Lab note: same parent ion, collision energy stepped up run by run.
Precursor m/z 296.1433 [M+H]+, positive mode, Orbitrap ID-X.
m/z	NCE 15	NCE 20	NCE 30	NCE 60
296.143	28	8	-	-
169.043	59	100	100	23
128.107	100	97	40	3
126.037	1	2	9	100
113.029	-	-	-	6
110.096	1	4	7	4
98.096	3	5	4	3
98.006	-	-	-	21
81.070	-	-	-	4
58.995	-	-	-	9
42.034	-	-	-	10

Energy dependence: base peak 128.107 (C7H14NO+) at low CE -> 126.037 (C6H8NS+) at high CE.
FRAGMENTS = 169.043 C7H9N2OS+; 128.107 C7H14NO+; 126.037 C6H8NS+; 98.006 C4H4NS+
FORMULA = C14H21N3O2S
SMILES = CC(CNC(=O)N1CCC2(CCO2)CC1)c1nccs1
